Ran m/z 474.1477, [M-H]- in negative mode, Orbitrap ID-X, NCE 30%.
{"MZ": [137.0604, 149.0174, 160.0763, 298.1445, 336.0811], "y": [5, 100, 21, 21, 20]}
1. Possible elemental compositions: C12H27F5N7O3PS (-0.9 ppm), C26H25N3O4S (-3.4 ppm), C16H28F2N3O9P (+3.9 ppm), C26H22F5NO2 (-4.4 ppm); 146 CHNOPSFCl formulas within 5 ppm
2. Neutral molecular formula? C26H25N3O4S
3. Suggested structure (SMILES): C12=C(CCCC1=O)NC(C)=C(C(=O)Nc1nc3ccccc3s1)C2c1ccc(OC)cc1OC
4. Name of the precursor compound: N-(1,3-BENZOTHIAZOL-2-YL)-4-(2,4-DIMETHOXYPHENYL)-2-METHYL-5-OXO-1,4,5,6,7,8-HEXAHYDROQUINOLINE-3-CARBOXAMIDE
